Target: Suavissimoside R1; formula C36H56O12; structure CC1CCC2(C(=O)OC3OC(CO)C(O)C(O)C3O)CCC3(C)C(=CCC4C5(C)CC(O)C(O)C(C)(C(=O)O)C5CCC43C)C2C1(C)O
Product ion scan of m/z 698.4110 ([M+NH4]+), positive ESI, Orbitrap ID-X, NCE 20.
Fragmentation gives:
strong (>30%): 455.316 [C29H43O4+] 437.305 [C29H41O3+] 473.326 [C29H45O5+] 501.321 [C30H45O6+]
medium (5-30%): 483.311 [C30H43O5+] 419.295 [C29H39O2+] 259.169 [C17H23O2+] 391.300 [C28H39O+] 249.148 [C15H21O3+] 409.311 [C28H41O2+] 519.331 [C30H47O7+] 187.148 [C14H19+] 180.087 237.149 [C14H21O3+] 393.316 [C28H41O+] 247.170 [C16H23O2+]
